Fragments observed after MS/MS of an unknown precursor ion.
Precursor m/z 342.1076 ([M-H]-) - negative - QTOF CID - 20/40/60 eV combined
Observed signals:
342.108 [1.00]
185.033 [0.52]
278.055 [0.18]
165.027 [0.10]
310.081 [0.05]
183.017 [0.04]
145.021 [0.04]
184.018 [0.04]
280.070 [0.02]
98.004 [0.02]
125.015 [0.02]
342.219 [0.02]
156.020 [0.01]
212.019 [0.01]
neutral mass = 343.1144
neutral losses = CH4O (methanol) to 310.081
formula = C15H16F3N3O3
rdbe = 8
groups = amide; methoxy; benzene ring; pyrrolidine; pyrazole; trifluoromethyl
smiles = COC1CN(C(=O)c2n[nH]c3ccc(C(F)(F)F)cc23)CC1OC
